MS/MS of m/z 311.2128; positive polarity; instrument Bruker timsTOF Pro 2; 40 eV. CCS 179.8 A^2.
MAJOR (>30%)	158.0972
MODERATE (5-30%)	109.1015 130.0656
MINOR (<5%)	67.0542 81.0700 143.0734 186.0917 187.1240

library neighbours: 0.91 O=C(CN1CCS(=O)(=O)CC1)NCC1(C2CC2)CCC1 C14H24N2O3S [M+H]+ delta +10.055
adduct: [M+H-H2O]+
formula: C20H28N2O2
precursor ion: C20H27N2O+
fragments: 158.0972 C11H12N+; 130.0656 C9H8N+; 109.1015 C8H13+
groups: amide; alcohol; benzene ring; indole
smiles: CCn1cc(CC(=O)NCC(C)(O)C2CCCC2)c2ccccc21
